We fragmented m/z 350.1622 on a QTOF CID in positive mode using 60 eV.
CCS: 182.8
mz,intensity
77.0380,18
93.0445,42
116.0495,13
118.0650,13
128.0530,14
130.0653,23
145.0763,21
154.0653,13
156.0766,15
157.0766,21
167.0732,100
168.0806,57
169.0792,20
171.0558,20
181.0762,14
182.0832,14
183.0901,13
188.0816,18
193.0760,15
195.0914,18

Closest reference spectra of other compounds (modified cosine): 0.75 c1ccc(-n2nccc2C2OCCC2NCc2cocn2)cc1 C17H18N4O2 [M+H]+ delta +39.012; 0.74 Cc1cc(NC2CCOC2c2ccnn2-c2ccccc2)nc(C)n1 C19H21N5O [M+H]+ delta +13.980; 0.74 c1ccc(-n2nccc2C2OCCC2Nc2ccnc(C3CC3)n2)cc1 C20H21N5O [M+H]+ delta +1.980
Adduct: [M+H]+
What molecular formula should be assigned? C19H19N5O2
Best-matching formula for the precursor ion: C19H20N5O2+
Label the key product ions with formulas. 168.0806 C12H10N+, 167.0732 C12H9N+, 157.0766 C10H9N2+, 145.0763 C9H9N2+, 93.0445 C5H5N2+
Proposed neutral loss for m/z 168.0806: C7H10N4O2
Proposed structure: Cc1cc(C(=O)NC2CCOC2c2ccnn2-c2ccccc2)ncn1
